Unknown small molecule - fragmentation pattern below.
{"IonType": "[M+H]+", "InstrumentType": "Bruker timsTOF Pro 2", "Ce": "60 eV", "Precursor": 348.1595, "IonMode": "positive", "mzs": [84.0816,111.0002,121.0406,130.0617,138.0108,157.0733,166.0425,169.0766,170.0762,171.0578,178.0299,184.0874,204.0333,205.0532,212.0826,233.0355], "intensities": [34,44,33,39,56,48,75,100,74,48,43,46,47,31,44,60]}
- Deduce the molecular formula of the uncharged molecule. C17H22ClN5O
- Annotated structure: CCc1c(NC(=O)N2CC(N(C)C)C2)cnn1-c1ccccc1Cl
